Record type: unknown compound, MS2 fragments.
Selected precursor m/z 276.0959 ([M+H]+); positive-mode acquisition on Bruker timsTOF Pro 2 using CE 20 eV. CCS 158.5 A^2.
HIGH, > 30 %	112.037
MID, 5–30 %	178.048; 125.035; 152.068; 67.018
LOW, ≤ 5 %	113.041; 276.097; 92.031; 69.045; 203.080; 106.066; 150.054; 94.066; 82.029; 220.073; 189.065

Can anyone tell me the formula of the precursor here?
C11H13F3N3O2+
What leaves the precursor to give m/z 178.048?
C4H6N2O
Neutral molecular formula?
C11H12F3N3O2
Compound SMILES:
C#CCCN(CC(F)(F)F)C(=O)Nc1conc1C
What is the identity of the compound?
3-(but-3-yn-1-yl)-1-(3-methyl-1,2-oxazol-4-yl)-3-(2,2,2-trifluoroethyl)urea
